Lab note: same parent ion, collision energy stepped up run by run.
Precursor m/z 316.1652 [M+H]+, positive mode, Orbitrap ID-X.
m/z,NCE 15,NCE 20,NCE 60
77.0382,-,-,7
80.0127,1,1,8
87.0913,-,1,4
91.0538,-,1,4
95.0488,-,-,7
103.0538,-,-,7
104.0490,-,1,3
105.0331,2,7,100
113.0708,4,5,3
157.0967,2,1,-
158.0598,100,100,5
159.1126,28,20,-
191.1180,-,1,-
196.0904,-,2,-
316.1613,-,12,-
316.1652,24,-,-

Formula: C17H21N3O3
Predicted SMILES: CCOC(=O)N1CCN(Cc2cnoc2-c2ccccc2)CC1
Assigned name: ETHYL 4-[(5-PHENYL-1,2-OXAZOL-4-YL)METHYL]PIPERAZINE-1-CARBOXYLATE
